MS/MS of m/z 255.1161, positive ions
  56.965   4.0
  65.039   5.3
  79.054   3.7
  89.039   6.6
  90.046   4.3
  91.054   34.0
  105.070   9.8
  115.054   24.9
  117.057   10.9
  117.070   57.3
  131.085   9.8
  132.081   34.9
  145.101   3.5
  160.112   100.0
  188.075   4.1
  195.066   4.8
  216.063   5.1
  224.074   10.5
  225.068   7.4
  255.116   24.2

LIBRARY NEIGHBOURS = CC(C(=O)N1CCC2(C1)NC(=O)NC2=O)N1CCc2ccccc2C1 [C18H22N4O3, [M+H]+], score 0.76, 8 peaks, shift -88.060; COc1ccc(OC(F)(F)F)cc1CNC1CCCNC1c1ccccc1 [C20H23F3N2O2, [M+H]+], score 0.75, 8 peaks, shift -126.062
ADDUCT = [M+H]+
CANDIDATE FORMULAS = C12H18N2O2S (-0.3 ppm), C7H19ClN6S (+3.1 ppm), C9H19FN2O3S (-4.8 ppm); 9 CHNOPSFCl formulas within 5 ppm
FORMULA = C12H18N2O2S
FRAGMENTS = 224.074 C11H14NO2S+, 160.112 C11H14N+, 132.081 C9H10N+, 117.070 C9H9+, 117.057 C8H7N+, 115.054 C9H7+, 105.070 C8H9+, 91.054 C7H7+
NEUTRAL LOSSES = CH5N (methylamine) to 224.074
SMILES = c1ccc2c(c1)CCCN(S(=O)(=O)NC)CC2
INSTRUMENT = Orbitrap ID-X, MSn scans merged into one pseudo-MS2
COLLISION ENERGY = merged NCE 20/30/40/60
